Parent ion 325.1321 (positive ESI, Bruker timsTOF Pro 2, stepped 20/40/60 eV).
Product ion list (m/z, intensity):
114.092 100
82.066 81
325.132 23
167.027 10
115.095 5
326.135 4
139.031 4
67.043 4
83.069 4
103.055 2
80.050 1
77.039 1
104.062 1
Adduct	[M+H]+
Formula	C16H21ClN2O3
Smiles	COC1CC(C(=O)NCc2cc(Cl)cc3c2OCC3)N(C)C1
